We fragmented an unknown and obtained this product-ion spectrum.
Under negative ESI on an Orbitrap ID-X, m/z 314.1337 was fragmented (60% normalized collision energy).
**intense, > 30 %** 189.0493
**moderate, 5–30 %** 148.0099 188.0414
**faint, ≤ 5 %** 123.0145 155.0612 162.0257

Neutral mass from [M-H]-: 314.1337 + 1.0073 = 315.1410 Da.
Within 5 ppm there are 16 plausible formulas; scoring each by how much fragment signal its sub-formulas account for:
C11H20F3N3O4 +1.2 ppm, 94%
C17H21N3OS +1.4 ppm, 100%
C14H22FN3O2S -2.2 ppm, 96%
Preferred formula C17H21N3OS -- +1.4 ppm, RDBE 9, strongest fragment support.
Fragment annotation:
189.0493 C10H9N2S-, loss of C7H11NO
188.0414 C10H8N2S-, loss of C7H12NO
162.0257 C8H6N2S-, loss of C9H14NO
148.0099 C7H4N2S-, loss of C10H16NO
Here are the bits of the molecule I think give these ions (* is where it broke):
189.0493 *Nc1ccc2nc(C3CC3)sc2c1
188.0414 *Nc1ccc2nc(C3CC3)sc2c1
148.0099 *Nc1ccc2nc(*)sc2c1
Result: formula C17H21N3OS, SMILES O=C(CCC1CCNC1)Nc1ccc2nc(C3CC3)sc2c1
